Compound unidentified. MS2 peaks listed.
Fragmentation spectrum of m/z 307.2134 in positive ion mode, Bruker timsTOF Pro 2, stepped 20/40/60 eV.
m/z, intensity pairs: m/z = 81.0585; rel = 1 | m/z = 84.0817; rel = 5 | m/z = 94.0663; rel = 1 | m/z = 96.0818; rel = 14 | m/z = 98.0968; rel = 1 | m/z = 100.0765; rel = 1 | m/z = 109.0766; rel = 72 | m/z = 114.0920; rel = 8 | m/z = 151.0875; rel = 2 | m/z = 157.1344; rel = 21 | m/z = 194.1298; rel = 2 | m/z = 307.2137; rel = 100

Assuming [M+H]+, what neutral mass results? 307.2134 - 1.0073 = 306.2061 Da.
Formula: C16H26N4O2, +1.8 ppm, RDBE 6 (one of 11 candidates at 10 ppm).
Can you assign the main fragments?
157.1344 C8H17N2O+, loss of C8H10N2O
114.0920 C6H12NO+, loss of C10H15N3O
109.0766 C6H9N2+, loss of C10H18N2O2
96.0818 C6H10N+, loss of C10H17N3O2
84.0817 C5H10N+, loss of C11H17N3O2; tetrahydropyridinium (piperidine type)
Cleaved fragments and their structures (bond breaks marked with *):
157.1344 *N1CCOC2CCN(C)CC21
114.0920 *OC1CCN(C)CC1*
109.0766 *Cc1cnn(C)c1C
96.0818 *C1CCN(C)CC1*
With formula C16H26N4O2, the structure that explains the spectrum is Cc1c(CCC(=O)N2CCOC3CCN(C)CC32)cnn1C.
